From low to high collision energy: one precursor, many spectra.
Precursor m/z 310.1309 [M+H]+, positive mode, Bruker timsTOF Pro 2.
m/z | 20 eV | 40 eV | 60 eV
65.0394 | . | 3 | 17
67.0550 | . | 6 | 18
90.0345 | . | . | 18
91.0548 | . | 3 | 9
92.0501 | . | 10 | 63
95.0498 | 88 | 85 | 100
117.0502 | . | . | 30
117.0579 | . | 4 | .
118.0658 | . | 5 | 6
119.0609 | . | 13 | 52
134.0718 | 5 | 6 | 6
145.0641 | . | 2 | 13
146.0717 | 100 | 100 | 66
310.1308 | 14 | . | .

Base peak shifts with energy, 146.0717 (C8H8N3+) first, then 95.0498 (C6H7O+) at the top of the ramp.
- Deduce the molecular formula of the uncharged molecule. C16H15N5O2
- Top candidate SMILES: Cc1cnc2c(cnn2Cc2nc(C(C)c3ccco3)no2)c1
- What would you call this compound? 3-[1-(furan-2-yl)ethyl]-5-({5-methyl-1H-pyrazolo[3,4-b]pyridin-1-yl}methyl)-1,2,4-oxadiazole
